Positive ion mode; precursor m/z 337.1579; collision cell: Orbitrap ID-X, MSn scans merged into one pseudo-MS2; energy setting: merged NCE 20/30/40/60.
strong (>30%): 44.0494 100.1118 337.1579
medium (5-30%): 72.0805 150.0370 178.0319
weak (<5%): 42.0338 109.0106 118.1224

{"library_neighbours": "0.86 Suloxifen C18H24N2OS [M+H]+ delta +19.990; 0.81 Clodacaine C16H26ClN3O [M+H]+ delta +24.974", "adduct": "[M+H]+", "neutral_mass": "336.1508", "formula": "C17H24N2O3S", "precursor_ion": "C17H25N2O3S+", "smiles": "CCN(CC)CCOC(=O)CC1(C)Sc2ccccc2NC1=O"}
